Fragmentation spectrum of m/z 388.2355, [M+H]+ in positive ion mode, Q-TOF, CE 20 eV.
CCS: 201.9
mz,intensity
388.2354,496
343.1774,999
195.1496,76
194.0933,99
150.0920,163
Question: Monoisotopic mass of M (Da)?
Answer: 387.2270
Question: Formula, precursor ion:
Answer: C20H30N5O3+
Question: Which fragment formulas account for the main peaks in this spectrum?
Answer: 343.1774 C18H23N4O3+, 194.0933 C9H12N3O2+, 150.0920 C9H12NO+
Question: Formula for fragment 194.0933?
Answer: C9H12N3O2+
Question: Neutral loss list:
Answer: C2H7N (dimethylamine or ethylamine) to 343.1774
Question: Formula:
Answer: C20H29N5O3
Question: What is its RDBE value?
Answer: 9
Question: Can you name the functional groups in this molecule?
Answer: methoxy, tertiary amine, urea, benzene ring, pyrazole
Question: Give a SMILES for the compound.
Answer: COc1cccc(C(CNC(=O)Nc2cnn(CC3CCCO3)c2)N(C)C)c1
Question: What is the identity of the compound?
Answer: 1-[2-(dimethylamino)-2-(3-methoxyphenyl)ethyl]-3-{1-[(oxolan-2-yl)methyl]-1H-pyrazol-4-yl}urea
